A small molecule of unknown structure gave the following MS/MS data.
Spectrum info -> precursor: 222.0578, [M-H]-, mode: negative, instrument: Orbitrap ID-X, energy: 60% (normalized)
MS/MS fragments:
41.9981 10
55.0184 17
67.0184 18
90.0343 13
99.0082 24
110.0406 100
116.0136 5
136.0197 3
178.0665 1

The [M-H]- assignment implies a neutral mass of 222.0578 + 1.0073 = 223.0651 Da.
The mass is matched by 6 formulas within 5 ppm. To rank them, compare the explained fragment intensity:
C11H10FNO3 +2.7 ppm, 98%
C8H11F2NO4 -2.4 ppm, 88%
C9H12F3NS +3.7 ppm, 71%
C7H9N7S +4.8 ppm, 7%
C8H15Cl2N3 +3.5 ppm, 0%
A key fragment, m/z 178.0665, matches C10H9FNO- derived from C11H10FNO3 and has no counterpart in C8H11F2NO4.
Fragments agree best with C11H10FNO3, which has 7 rings plus double bonds and a +2.7 ppm error.
Here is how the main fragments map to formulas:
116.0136 C7H2NO-, loss of C4H7FO2
110.0406 C6H5FN-, loss of C5H4O3
99.0082 C4H3O3-, loss of C7H6FN
90.0343 C6H4N-, loss of C5H5FO3
67.0184 C4H3O-, loss of C7H6FNO2
55.0184 C3H3O-, loss of C8H6FNO2
41.9981 CNO-, loss of C10H9FO2; cyanate
Here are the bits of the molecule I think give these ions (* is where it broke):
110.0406 *N(*)c1cccc(F)c1
99.0082 *C(=O)CC(*)C(=O)O
Our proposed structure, O=C(O)C1CC(=O)N(c2cccc(F)c2)C1, matches the formula C11H10FNO3.
